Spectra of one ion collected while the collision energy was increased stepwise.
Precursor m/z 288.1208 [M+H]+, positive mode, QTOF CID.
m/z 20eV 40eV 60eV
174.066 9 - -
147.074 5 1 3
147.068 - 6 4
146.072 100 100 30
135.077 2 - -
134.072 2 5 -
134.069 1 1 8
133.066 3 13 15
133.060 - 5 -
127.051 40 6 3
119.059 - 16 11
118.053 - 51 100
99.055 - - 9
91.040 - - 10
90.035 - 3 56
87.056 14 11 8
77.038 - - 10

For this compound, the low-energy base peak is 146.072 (C8H8N3+) and the high-energy base peak is 118.053 (C7H6N2+).
Peak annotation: 146.072 C8H8N3+, 127.051 C5H7N2O2+, 118.053 C7H6N2+, 90.035 C6H4N+, 87.056 C3H7N2O+, 77.038 C6H5+. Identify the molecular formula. C12H13N7O2. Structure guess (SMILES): O=C(CNc1cccc(-n2cnnn2)c1)N1CCNC1=O.
